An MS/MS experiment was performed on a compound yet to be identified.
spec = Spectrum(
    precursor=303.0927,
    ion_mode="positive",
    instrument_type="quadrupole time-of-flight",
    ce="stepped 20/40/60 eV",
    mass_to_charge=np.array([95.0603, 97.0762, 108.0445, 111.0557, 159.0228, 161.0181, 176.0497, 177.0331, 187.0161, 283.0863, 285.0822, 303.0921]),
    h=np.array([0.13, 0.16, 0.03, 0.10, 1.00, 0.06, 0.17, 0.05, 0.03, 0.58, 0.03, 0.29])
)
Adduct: [M+H]+
Formula: C11H15FN4O3S
Smiles: Cc1c(S(=O)(=O)Nc2cc(C(C)(C)F)on2)cnn1C
